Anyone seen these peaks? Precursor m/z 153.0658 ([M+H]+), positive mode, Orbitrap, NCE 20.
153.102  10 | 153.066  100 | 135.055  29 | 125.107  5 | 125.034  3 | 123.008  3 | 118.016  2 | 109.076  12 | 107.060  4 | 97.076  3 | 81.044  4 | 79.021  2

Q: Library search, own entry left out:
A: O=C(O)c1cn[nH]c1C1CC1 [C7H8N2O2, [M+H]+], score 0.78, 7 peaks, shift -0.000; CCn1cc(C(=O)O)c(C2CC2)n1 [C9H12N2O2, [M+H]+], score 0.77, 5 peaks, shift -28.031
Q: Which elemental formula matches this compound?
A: C7H8N2O2
Q: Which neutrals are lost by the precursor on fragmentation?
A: H2O (water) to 135.055, CO2 (carbon dioxide) to 109.076, CH2O2 (formic acid (or H2O + CO)) to 107.060
Q: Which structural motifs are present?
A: carboxylic acid; pyrazole
Q: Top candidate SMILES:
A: O=C(O)c1cnn2c1CCC2
